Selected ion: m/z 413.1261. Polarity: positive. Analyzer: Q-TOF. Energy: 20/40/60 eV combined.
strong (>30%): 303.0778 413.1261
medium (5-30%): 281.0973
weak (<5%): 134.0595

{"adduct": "[M+Na]+", "neutral_mass": "390.1362", "formula": "C18H22N4O4S", "precursor_ion": "C18H22N4NaO4S+", "fragments": "303.0778 C13H16N2NaO3S+, 134.0595 C8H8NO+", "name": "4-{[1-(5-cyclopropyl-1,2,4-oxadiazol-3-yl)cyclopentyl]sulfamoyl}-N-methylbenzamide", "smiles": "CNC(=O)c1ccc(S(=O)(=O)NC2(c3noc(C4CC4)n3)CCCC2)cc1"}
